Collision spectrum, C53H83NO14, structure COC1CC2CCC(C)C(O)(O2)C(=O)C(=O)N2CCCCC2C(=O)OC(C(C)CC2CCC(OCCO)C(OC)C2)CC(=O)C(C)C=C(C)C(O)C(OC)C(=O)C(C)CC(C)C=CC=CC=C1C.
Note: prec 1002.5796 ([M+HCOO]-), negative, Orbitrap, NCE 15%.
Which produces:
184.0614:9 261.1850:32 365.2319:65 546.3417:29 590.3324:16 956.5721:100[C53H82NO14-]
